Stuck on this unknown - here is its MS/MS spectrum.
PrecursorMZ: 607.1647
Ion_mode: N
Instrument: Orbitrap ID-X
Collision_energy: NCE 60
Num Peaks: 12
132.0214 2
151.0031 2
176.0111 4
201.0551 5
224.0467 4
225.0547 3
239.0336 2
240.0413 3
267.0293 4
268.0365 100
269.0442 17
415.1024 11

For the [M+HCOO]- case the neutral comes to 607.1647 - 44.9982 = 562.1665 Da.
Within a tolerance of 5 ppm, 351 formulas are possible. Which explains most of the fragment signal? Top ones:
C20H26F3N8O6P 0.0 ppm, 100%
C29H24F2N4O6 +0.2 ppm, 100%
C24H30N6O6S2 -0.6 ppm, 100%
C27H30O13 -3.8 ppm, 100%
Fragment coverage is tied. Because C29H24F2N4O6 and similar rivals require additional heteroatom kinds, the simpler C27H30O13 is chosen (-3.8 ppm; RDBE 13).
Key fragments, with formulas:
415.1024 C21H19O9-, loss of C7H12O6
269.0442 C15H9O5-, loss of C13H22O10
268.0365 C15H8O5-, loss of C13H23O10
267.0293 C15H7O5-, loss of C13H24O10
225.0547 C14H9O3-, loss of C14H22O12
224.0467 C14H8O3-, loss of C14H23O12
201.0551 C12H9O3-, loss of C16H22O12
176.0111 C9H4O4-, loss of C19H27O11
Which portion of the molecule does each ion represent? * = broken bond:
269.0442 *Oc1ccc(-c2coc3cc(O*)cc(O)c3c2=O)cc1
268.0365 *Oc1ccc(-c2coc3cc(O*)cc(O)c3c2=O)cc1
267.0293 *Oc1ccc(-c2coc3cc(O*)cc(O)c3c2=O)cc1
176.0111 *Oc1cc(O)c2c(=O)c(*)coc2c1
State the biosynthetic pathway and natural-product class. Shikimates and Phenylpropanoids; Isoflavonoids
Our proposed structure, CC1OC(Oc2ccc(-c3coc4cc(OC5OC(C)C(O)C(O)C5O)cc(O)c4c3=O)cc2)C(O)C(O)C1O, matches the formula C27H30O13.
